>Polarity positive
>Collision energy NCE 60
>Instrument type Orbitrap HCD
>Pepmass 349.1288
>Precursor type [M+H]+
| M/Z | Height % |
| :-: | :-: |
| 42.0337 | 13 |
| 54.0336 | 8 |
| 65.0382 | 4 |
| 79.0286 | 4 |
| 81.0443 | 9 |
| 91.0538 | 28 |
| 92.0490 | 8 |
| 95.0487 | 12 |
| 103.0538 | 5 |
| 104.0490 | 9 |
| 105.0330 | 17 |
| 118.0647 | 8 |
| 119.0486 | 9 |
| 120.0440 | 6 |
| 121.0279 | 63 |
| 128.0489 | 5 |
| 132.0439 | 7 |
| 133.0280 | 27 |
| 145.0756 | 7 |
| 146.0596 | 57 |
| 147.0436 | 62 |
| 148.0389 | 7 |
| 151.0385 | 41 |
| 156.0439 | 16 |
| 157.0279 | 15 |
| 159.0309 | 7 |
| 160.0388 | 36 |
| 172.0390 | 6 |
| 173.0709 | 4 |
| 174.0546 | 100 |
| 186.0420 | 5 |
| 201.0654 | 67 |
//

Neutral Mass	348.1222
Precursor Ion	C19H17N4O3+
Fragments	201.0654 C11H9N2O2+; 160.0388 C9H6NO2+; 121.0279 C7H5O2+; 105.0330 C7H5O+; 91.0538 C7H7+
Formula	C19H16N4O3
Smiles	Cn1cc(Oc2ccccc2C(=O)Nc2ccc3c(c2)CC(=O)N3)cn1
